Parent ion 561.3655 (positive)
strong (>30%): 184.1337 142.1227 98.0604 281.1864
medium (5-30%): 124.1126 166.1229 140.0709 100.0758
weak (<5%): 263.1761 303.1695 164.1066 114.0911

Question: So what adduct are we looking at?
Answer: [2M+H]+
Question: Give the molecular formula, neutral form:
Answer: C15H24N2O3
Question: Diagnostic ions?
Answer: 100.0758 = methylene-morpholinium
Question: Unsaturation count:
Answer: 5
Question: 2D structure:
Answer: CC1CN(C(=O)CC2CCCC(=O)N2)CC2(CCC2)O1
Question: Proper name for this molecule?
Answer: 6-(2-{6-methyl-5-oxa-8-azaspiro[3.5]nonan-8-yl}-2-oxoethyl)piperidin-2-one
Question: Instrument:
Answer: Bruker timsTOF Pro 2
Question: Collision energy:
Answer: 60 eV
Question: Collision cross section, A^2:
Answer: 242.8
